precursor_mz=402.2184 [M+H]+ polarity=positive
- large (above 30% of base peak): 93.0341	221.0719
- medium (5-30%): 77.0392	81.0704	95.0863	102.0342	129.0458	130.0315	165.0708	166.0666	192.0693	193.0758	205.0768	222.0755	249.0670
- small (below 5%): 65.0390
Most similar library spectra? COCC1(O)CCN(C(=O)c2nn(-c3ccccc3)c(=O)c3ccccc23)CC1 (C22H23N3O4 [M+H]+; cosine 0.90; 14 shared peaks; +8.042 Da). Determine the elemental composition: C25H27N3O2. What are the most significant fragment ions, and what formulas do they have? 221.0719 C14H9N2O+; 193.0758 C13H9N2+; 192.0693 C13H8N2+; 129.0458 C8H5N2+; 93.0341 C6H5O+. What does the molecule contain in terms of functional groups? amide, benzene ring, pyrrolidine. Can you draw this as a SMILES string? O=C(c1nn(-c2ccccc2)c(=O)c2ccccc12)N1CCCC1CC1CCCC1. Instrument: Bruker timsTOF Pro 2. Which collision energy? 60 eV. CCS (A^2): 197.9.
